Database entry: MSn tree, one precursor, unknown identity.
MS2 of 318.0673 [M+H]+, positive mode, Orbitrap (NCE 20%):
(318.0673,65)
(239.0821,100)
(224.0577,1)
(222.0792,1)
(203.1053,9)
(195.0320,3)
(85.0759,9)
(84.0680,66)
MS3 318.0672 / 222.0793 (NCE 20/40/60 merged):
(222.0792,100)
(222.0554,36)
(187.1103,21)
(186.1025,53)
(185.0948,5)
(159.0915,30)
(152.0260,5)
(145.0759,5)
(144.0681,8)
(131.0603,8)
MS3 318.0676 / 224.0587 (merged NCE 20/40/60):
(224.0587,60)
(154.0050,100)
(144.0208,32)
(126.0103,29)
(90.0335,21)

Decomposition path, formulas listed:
C12H17ClN3O3S+, minus CH4O3S gives C11H13ClN3+
C12H17ClN3O3S+, minus C2H6O2S gives C10H11ClN3O+
formula	C12H16ClN3O3S
smiles	c1(C)c(OCC2=NCCN2)ccc(Cl)c1NS(C)(=O)=O
name	Dabuzalgron
